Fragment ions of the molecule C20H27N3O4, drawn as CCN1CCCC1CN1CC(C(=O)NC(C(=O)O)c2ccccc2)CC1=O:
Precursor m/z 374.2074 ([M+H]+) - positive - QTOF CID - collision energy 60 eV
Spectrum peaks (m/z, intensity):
79.0554|7 / 84.0819|50 / 96.0817|6 / 98.0976|36 / 106.0659|9 / 107.0499|6 / 110.0975|5 / 112.0400|3 / 112.1131|100 / 135.0448|7 / 172.0767|4 / 200.0709|4
Ion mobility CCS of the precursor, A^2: 188.3
